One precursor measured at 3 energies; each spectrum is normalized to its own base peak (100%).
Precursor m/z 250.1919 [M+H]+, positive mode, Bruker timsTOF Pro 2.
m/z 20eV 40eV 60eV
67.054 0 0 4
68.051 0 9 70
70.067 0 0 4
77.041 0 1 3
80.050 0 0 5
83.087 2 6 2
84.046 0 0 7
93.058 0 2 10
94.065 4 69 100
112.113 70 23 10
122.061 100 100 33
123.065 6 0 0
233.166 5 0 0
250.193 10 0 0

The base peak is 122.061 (C7H8NO+) when the collision energy is low and 94.065 (C6H8N+) when it is high.
Proposed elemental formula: C14H23N3O. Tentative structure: CC1CCNCCC1NCc1cnc(C2CC2)o1.
